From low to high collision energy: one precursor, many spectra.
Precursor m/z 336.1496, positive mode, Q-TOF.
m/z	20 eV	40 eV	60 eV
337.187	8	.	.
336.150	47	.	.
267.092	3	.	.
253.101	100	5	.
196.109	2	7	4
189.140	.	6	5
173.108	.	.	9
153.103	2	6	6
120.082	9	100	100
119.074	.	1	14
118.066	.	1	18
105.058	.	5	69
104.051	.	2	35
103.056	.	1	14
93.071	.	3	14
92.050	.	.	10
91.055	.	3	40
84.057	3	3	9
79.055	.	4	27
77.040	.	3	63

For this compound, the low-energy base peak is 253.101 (C12H17N2O2S+) and the high-energy base peak is 120.082 (C8H10N+).
1. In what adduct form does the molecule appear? [M+H]+
2. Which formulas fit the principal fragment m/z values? 253.101 C12H17N2O2S+; 120.082 C8H10N+; 119.074 C8H9N+; 118.066 C8H8N+; 105.058 C7H7N+; 104.051 C7H6N+; 103.056 C8H7+; 91.055 C7H7+
3. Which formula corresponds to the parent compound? C15H21N5O2S
4. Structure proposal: O=S(=O)(c1cccc(N(C)C)c1)N1CCCC1c1nncn1C
